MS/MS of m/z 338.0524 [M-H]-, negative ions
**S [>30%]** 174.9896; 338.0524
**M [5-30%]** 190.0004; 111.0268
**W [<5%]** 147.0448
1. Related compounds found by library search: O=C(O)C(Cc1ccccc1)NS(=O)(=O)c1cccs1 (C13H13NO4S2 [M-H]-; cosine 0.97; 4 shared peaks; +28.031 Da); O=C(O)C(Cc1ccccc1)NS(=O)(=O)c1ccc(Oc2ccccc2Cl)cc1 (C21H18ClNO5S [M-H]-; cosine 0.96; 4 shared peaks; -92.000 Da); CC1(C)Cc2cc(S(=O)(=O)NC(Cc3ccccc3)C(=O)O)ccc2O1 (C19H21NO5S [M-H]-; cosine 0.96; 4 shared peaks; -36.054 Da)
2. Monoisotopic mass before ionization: 339.0599
3. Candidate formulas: C15H17NO4S2 (-0.7 ppm), C21H7F2N3 (-3.3 ppm), C10H12ClF6N3O (+7.0 ppm), C20H12ClF2N (-8.7 ppm); 96 CHNOPSFCl formulas within 10 ppm
4. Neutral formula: C15H17NO4S2
5. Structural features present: carboxylic acid, sulfonamide, benzene ring, thiophene
6. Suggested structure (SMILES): Cc1cc(S(=O)(=O)NC(Cc2ccccc2)C(=O)O)c(C)s1
7. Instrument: Bruker timsTOF Pro 2
8. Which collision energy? 20 eV
9. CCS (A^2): 188.1
